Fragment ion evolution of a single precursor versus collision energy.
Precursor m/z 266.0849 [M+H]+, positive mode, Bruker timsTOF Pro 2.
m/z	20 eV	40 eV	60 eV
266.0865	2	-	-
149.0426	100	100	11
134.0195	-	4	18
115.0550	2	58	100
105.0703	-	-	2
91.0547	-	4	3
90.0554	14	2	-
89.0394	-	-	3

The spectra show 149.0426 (C9H9S+) as the strongest signal at low energy, with 115.0550 (C9H7+) taking its place at high energy.
Formula: C13H15NO3S
Smiles: CN(CC(=O)O)C(=O)C1SCCc2ccccc21
